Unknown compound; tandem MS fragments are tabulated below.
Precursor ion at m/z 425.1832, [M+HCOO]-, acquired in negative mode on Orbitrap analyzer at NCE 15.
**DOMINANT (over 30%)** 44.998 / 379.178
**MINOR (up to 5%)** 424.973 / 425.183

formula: C21H24N4O3
groups: amide; lactam; urea; benzene ring
smiles: NC(=O)NCc1ccc(C(=O)NCC2CC(=O)N(Cc3ccccc3)C2)cc1
